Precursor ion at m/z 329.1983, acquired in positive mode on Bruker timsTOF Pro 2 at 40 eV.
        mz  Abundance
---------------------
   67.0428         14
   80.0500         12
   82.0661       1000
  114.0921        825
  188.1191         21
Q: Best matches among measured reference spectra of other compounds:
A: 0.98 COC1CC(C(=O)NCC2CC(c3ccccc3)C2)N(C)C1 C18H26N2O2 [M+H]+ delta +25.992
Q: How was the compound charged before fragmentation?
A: [M+H]+
Q: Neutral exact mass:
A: 328.1899
Q: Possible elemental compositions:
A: C18H24N4O2 (+3.3 ppm), C10H28N6O4S (+5.3 ppm), C11H29FN6S2 (+9.5 ppm); 27 CHNOPSFCl formulas within 10 ppm
Q: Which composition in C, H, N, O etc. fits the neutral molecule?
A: C18H24N4O2
Q: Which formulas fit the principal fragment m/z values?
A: 114.0921 C6H12NO+; 82.0661 C5H8N+
Q: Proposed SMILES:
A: COC1CC(C(=O)Nc2cnn(-c3ccc(C)cc3C)c2)N(C)C1
